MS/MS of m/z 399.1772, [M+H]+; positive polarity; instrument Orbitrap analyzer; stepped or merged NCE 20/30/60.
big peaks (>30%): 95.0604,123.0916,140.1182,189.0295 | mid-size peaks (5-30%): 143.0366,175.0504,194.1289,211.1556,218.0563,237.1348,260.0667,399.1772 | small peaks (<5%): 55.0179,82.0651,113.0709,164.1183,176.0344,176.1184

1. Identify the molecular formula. C19H22N6O4
2. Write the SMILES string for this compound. Cc1[nH]ncc1CCCNC(=O)CCNC(=O)c1cc2cccc([N+](=O)[O-])c2[nH]1
